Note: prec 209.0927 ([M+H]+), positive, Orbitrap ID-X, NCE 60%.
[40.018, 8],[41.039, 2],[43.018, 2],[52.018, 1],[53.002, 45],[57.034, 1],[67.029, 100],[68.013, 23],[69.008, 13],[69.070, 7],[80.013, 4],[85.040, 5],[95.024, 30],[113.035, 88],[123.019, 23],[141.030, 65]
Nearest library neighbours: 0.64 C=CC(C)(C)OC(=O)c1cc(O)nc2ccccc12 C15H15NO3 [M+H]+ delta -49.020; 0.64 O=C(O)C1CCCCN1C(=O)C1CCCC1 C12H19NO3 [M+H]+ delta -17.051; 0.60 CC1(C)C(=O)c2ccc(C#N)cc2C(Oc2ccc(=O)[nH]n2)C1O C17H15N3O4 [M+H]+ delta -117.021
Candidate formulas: C7H13FN2O4 (-2.5 ppm), C10H12N2O3 (+3.0 ppm), C8H14F2N2S (+4.1 ppm), C8H17O4P (-4.9 ppm)
Formula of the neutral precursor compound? C10H12N2O3
Interpreted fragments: 141.030 C5H5N2O3+, 123.019 C5H3N2O2+, 113.035 C4H5N2O2+, 95.024 C4H3N2O+, 67.029 C3H3N2+
2D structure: O=C(O)c1ccc(OC2CCCC2)nn1
Which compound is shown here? 6-(Cyclopentyloxy)pyridazine-3-carboxylic acid
